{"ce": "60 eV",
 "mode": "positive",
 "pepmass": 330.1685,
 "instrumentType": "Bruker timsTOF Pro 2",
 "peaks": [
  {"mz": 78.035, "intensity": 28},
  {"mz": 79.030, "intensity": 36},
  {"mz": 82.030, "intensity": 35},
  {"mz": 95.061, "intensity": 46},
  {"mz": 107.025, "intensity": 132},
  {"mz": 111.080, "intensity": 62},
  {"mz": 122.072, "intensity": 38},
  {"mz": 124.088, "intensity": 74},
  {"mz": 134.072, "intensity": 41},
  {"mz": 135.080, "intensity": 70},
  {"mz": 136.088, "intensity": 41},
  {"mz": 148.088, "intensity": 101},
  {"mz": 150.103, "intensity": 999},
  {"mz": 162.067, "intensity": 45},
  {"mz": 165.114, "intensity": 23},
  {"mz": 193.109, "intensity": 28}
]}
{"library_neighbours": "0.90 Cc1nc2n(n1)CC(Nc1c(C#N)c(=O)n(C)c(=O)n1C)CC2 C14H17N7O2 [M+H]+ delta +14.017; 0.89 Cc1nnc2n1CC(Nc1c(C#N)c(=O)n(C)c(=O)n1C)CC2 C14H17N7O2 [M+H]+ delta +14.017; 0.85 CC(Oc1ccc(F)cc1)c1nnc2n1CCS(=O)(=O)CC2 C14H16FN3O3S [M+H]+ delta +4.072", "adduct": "[M+H]+", "formula": "C15H19N7O2", "smiles": "CCc1nc2n(n1)CC(Nc1c(C#N)c(=O)n(C)c(=O)n1C)CC2"}
